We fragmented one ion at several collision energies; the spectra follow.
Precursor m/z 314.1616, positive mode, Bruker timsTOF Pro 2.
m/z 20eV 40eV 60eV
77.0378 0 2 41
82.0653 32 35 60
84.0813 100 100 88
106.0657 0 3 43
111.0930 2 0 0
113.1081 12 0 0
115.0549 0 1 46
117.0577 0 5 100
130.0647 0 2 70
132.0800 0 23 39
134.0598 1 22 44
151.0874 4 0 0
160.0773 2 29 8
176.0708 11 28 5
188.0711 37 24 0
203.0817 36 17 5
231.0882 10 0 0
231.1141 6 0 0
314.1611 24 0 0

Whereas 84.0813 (C5H10N+) is the most intense fragment under gentle conditions, 117.0577 (C8H7N+) prevails under harsh ones.
Adduct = [M+H]+
Fragments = 231.0882 C11H11N4O2+, 134.0598 C8H8NO+, 130.0647 C9H8N+, 117.0577 C8H7N+, 106.0657 C7H8N+, 84.0813 C5H10N+, 82.0653 C5H8N+, 77.0378 C6H5+
Formula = C16H19N5O2
Smiles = O=C(Nc1ccc2c(c1)CCO2)c1cn(C2CCNCC2)nn1
